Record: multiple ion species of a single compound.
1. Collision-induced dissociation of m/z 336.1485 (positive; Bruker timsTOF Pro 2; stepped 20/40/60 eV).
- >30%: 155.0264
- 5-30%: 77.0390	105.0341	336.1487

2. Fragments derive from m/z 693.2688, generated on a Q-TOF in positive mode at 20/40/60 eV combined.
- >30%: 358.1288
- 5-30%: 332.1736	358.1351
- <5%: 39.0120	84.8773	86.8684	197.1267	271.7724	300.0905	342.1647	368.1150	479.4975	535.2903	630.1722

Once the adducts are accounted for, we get 335.1412 from 336.1485 as [M+H]+, 335.1398 from 693.2688 as [2M+Na]+.
Formula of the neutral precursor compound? C17H22ClN3O2
Fragmentation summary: from the [M+H]+ precursor, 155.0264 C8H8ClO+, 105.0341 C7H5O+, 77.0390 C6H5+
Identify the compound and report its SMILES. COc1ccc(CN2CCCC(c3nnc(C)o3)C2C)cc1Cl
